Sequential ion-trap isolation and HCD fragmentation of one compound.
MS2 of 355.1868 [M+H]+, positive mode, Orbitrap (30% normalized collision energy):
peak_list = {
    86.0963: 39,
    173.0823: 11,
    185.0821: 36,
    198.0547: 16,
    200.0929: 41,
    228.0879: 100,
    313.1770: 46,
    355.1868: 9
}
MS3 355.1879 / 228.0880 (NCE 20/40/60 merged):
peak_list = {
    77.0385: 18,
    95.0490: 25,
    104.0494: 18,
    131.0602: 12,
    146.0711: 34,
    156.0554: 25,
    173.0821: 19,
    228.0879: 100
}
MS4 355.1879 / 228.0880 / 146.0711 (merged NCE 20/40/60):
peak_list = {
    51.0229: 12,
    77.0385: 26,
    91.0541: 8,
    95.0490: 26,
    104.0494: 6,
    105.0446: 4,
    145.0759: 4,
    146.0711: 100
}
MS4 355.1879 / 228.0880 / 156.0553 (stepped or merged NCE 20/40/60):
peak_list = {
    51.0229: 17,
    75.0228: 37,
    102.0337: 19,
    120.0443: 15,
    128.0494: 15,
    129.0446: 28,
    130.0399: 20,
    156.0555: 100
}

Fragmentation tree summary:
C18H23N6O2+, minus C7H13NO gives C11H10N5O+, minus C3H2N2O gives C8H8N3+
C18H23N6O2+, minus C7H13NO gives C11H10N5O+, minus C2H4N2O gives C9H6N3+
What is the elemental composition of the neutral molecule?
C18H22N6O2
Best-matching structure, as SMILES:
CC(=O)NC(CC(C)C)c1nc(Cc2nncn2-c2ccccc2)no1
So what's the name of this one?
N-[(1S)-3-methyl-1-{3-[(4-phenyl-4H-1,2,4-triazol-3-yl)methyl]-1,2,4-oxadiazol-5-yl}butyl]acetamide
